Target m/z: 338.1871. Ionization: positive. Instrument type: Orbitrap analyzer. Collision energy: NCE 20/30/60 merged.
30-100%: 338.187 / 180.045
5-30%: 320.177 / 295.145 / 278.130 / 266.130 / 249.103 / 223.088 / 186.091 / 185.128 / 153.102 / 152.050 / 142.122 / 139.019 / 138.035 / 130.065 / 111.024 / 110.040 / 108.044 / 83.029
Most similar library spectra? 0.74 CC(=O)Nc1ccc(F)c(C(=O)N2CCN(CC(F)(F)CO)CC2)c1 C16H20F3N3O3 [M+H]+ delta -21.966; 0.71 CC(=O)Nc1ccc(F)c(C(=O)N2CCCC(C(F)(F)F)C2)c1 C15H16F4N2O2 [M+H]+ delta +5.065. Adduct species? [M+H]+. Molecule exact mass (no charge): 337.1802. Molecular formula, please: C17H24FN3O3. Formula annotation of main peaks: 223.088 C11H12FN2O2+, 185.128 C9H17N2O2+, 180.045 C9H7FNO2+. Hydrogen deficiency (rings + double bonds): 7. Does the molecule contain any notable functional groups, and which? amide, alcohol, tertiary amine, benzene ring, piperazine, aryl fluoride. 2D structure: CCC(CO)N1CCN(C(=O)c2cc(NC(C)=O)ccc2F)CC1.
